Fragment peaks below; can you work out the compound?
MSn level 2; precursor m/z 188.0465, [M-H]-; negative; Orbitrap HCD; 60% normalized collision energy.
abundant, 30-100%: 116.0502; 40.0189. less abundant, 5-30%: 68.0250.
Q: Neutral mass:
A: 189.0538
Q: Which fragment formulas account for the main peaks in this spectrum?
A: 68.0250 C2H2N3-
Q: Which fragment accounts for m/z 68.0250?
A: C2H2N3-
Q: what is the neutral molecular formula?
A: C9H7N3O2
Q: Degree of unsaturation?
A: 8
Q: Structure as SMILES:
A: O=C(O)c1ccccc1-n1ccnn1
Q: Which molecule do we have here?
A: 2-(1H-1,2,3-TRIAZOL-1-YL)BENZOIC ACID
